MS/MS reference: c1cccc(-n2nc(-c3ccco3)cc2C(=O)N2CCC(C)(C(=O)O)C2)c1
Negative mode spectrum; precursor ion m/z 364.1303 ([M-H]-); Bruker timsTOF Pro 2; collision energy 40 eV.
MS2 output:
> 30 % at m/z 209.0708 [C13H9N2O-].
5–30 % at m/z 142.0653, 181.0762 [C12H9N2-], 182.0601, 348.1015 [C19H14N3O4-].
